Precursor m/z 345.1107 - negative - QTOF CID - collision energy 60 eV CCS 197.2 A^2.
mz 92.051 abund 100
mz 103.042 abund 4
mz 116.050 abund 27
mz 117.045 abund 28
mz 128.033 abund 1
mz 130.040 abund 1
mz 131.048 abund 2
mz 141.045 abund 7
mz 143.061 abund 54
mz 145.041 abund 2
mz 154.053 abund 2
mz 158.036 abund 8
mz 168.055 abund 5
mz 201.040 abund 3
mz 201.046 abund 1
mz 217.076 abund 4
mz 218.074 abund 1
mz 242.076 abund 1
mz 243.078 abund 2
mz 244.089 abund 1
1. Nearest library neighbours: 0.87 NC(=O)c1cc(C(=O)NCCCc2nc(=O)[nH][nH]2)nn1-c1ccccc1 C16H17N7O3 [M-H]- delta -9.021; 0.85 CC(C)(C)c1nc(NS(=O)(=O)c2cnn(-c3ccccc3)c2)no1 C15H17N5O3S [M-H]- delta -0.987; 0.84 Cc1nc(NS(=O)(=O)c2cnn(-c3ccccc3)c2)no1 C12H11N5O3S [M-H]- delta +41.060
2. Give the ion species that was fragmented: [M-H]-
3. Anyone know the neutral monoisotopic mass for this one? 346.1178
4. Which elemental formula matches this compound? C18H14N6O2
5. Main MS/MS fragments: 201.040 C9H5N4O2-, 168.055 C10H6N3-, 158.036 C8H4N3O-, 143.061 C9H7N2-, 141.045 C9H5N2-, 103.042 C7H5N-, 92.051 C6H6N-
6. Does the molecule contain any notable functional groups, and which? amide, benzene ring, pyrazole
7. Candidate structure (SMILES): O=C(Nc1ccc(-c2n[nH]c(=O)[nH]2)cc1)c1ccn(-c2ccccc2)n1
